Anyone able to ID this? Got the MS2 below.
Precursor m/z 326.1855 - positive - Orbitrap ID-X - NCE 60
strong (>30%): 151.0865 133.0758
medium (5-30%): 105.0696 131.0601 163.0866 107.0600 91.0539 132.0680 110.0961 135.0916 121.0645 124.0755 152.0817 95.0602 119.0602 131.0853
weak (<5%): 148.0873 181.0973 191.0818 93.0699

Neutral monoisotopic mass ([M+H]+): 326.1855 - 1.0073 = 325.1782 Da
13 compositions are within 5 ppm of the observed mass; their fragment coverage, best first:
C19H23N3O2 -2.5 ppm, 99%
C12H20FN9O +2.3 ppm, 96%
C14H24ClN7 +0.2 ppm, 92%
C12H23N9S -4.6 ppm, 58%
Fragment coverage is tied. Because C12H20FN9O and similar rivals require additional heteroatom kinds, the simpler C19H23N3O2 is chosen (-2.5 ppm; RDBE 10).
Candidate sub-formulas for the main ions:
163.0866 C9H11N2O+, loss of C10H13NO
151.0865 C8H11N2O+, loss of C11H13NO
135.0916 C8H11N2+, loss of C11H13NO2
133.0758 C8H9N2+, loss of C11H15NO2
132.0680 C8H8N2+, loss of C11H16NO2
131.0601 C8H7N2+, loss of C11H17NO2
107.0600 C6H7N2+, loss of C13H17NO2
105.0696 C8H9+, loss of C11H15N3O2
91.0539 C7H7+, loss of C12H17N3O2; benzyl/tropylium
Rough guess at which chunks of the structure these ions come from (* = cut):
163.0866 *Cn1cnc2c(c1=O)CCCC2
151.0865 *n1cnc2c(c1=O)CCCC2
105.0696 *CCc1ccccc1
91.0539 *Cc1ccccc1
Formula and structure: C19H23N3O2; O=C(Cn1cnc2c(c1=O)CCCC2)NCCCc1ccccc1
